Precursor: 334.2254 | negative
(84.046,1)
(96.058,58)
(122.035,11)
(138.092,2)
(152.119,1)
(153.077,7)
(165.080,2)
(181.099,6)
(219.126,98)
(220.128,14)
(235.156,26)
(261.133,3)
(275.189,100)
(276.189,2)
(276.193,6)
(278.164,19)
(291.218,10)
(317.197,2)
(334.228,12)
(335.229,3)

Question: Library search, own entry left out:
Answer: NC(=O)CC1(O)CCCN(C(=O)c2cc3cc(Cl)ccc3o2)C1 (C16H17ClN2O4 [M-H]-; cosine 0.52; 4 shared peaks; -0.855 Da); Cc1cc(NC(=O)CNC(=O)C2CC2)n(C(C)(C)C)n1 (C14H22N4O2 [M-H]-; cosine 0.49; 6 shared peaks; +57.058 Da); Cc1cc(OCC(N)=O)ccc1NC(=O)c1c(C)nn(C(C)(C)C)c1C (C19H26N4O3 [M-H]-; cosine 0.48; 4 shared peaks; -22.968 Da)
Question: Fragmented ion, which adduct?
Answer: [M-H]-
Question: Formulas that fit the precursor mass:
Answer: C17H29N5O2 (+1.6 ppm), C15H34N3O3P (-3.3 ppm), C16H33NO6 (+5.6 ppm), C14H33N5O2S (-8.4 ppm); 11 CHNOPSFCl formulas within 10 ppm
Question: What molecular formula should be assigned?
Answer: C17H29N5O2
Question: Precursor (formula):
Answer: C17H28N5O2-
Question: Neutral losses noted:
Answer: CHNO (isocyanic acid) to 291.218
Question: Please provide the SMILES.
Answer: Cc1cc(NC(=O)CN2CCCCC2CC(N)=O)n(C(C)(C)C)n1
Question: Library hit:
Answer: N-(1-tert-butyl-3-methyl-1H-pyrazol-5-yl)-2-[2-(carbamoylmethyl)piperidin-1-yl]acetamide
Question: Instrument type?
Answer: Bruker timsTOF Pro 2
Question: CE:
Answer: 40 eV
Question: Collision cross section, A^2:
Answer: 188.9
